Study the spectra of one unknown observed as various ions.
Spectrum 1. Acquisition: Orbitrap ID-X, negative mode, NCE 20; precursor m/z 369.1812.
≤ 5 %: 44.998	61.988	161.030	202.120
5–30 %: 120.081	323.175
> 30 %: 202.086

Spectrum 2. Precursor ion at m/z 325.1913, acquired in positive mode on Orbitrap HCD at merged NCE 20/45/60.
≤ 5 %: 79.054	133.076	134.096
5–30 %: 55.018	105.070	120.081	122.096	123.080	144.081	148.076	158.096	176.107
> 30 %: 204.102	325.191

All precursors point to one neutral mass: 324.1830 from 369.1812 as [M+HCOO]-, 324.1840 from 325.1913 as [M+H]+.
Formula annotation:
C20H24N2O2
Which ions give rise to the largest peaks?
from the [M+HCOO]- precursor, 323.175 C20H23N2O2-, 202.086 C12H12NO2-, 120.081 C8H10N-
What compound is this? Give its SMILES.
Cc1cc(C)cc(NC(=O)CCC(=O)Nc2cc(C)cc(C)c2)c1
